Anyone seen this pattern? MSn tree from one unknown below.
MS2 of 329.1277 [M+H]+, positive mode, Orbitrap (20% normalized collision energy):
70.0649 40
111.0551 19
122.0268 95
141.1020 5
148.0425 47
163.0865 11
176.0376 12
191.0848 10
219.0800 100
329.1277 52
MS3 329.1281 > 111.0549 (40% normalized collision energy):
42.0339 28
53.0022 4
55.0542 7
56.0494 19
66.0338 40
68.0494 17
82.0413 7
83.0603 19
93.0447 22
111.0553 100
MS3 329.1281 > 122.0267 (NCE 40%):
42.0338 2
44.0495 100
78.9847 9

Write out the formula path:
C13H21N4O4S+ -(C8H14N2O3S)-> C5H7N2O+
C13H21N4O4S+ -(C10H13N3O2)-> C3H8NO2S+
- Which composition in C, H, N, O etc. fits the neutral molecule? C13H20N4O4S
- Predicted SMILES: Cc1ccc(OC2CCN(C(=O)CN(C)S(C)(=O)=O)C2)nn1
